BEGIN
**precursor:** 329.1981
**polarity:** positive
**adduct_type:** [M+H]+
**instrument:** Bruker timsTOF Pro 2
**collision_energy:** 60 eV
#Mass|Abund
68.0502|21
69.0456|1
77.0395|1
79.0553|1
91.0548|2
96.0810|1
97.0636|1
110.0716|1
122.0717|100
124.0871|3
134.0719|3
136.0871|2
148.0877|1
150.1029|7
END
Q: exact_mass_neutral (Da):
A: 328.1899
Q: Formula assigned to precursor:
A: C18H25N4O2+
Q: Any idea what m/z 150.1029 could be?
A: C8H12N3+
Q: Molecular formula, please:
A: C18H24N4O2
Q: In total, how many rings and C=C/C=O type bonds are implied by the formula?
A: 9
Q: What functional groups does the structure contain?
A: amide, benzene ring
Q: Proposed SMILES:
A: CCNC(=O)c1cccc(C)c1OCc1nnc(C2CCC2)n1C
